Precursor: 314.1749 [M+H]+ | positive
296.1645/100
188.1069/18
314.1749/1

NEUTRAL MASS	313.1678
FORMULA	C19H23NO3
NEUTRAL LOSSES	H2O (water) to 296.1645
SMILES	COc1ccc(C(O)(c2ccc(OC)cc2)C2CCCN2)cc1
INSTRUMENT	Orbitrap ID-X
COLLISION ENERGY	15% (normalized)
